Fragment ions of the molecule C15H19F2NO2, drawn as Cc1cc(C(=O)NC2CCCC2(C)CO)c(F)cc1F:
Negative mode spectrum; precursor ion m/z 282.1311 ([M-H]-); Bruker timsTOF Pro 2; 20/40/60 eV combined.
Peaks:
above 30% of base peak: 107.030 [C7H4F-] 154.087 [C8H12NO2-]
5-30%: 84.045 [C4H6NO-] 127.035 [C7H5F2-] 282.129 [C15H18F2NO2-]
Ion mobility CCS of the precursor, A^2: 167.1
